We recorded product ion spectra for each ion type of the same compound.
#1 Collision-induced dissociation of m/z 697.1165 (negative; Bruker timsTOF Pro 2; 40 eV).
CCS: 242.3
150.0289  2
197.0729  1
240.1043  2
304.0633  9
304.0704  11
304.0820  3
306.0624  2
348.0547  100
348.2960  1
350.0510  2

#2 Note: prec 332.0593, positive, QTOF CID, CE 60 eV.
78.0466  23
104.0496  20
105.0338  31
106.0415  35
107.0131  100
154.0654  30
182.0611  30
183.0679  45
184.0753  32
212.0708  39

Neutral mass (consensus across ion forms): 349.0619 from 697.1165 as [2M-H]-, 349.0626 from 332.0593 as [M+H-H2O]+
formula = C16H15NO6S
fragments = from the [2M-H]- precursor, 348.0547 C16H14NO6S-; 304.0633 C15H14NO4S-
smiles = O=S(=O)(Nc1cccc(C)c1C(=O)O)c1cccc2c1OCCO2
